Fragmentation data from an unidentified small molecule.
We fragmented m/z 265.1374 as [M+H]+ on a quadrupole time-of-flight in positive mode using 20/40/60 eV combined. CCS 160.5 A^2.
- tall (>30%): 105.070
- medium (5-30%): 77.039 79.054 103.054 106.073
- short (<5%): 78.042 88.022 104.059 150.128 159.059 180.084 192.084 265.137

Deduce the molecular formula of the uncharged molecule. C14H20N2OS
Propose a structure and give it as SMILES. CCN(Cc1ccccc1C)C(=O)C1CSCN1
